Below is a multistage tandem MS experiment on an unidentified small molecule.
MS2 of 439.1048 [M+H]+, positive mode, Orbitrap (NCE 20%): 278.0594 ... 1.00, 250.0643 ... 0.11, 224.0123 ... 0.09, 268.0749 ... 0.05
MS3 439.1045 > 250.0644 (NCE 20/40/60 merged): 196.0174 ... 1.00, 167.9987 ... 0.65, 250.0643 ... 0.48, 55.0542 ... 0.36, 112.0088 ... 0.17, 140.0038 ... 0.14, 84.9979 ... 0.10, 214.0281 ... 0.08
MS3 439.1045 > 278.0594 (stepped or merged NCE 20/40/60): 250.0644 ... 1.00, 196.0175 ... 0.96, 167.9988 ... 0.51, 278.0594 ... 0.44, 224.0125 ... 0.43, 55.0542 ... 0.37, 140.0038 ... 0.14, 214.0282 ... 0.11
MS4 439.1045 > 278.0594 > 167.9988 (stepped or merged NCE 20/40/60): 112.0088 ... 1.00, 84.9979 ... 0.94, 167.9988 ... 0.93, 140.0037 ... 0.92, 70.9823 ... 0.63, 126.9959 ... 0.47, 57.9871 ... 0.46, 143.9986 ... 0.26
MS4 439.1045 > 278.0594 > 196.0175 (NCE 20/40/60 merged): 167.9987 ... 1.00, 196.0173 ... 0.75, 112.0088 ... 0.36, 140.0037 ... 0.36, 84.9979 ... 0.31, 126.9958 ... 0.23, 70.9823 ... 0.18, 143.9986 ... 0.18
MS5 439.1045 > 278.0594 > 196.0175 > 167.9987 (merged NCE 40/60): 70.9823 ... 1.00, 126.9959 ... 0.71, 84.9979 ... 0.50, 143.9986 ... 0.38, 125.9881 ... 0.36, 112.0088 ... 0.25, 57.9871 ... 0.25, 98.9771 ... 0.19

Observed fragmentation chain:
C19H18F3N4O3S+ -(C8H6F3NO)-> C11H12N3O2S+
C19H18F3N4O3S+ -(C7H6F3N)-> C12H12N3O3S+ -(C6H8NO)-> C6H4N2O2S+
C19H18F3N4O3S+ -(C7H6F3N)-> C12H12N3O3S+ -(C5H6O)-> C7H6N3O2S+ -(CH2N)-> C6H4N2O2S+
- What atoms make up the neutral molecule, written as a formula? C19H17F3N4O3S
- Inferred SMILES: O=C(Cn1ncc2c(c1=O)N(CC1CC1)C(=O)CS2)Nc1ccccc1C(F)(F)F
